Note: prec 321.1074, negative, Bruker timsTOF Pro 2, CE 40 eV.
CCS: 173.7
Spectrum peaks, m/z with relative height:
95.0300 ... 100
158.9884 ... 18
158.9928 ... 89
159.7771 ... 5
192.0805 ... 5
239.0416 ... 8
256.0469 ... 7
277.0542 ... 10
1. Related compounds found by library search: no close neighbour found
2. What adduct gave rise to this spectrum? [M-H]-
3. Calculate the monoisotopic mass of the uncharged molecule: 322.1151
4. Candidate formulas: C16H19FN2O2S (-1.4 ppm), C8H21ClF2N6OS (-2.3 ppm), C17H23O2PS (-3.0 ppm), C9H19FN8S2 (-3.5 ppm); 60 CHNOPSFCl formulas within 10 ppm
5. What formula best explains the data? C16H19FN2O2S
6. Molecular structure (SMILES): Cc1ccc(CN(C)C)cc1NS(=O)(=O)c1ccccc1F
7. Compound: N-{5-[(dimethylamino)methyl]-2-methylphenyl}-2-fluorobenzene-1-sulfonamide
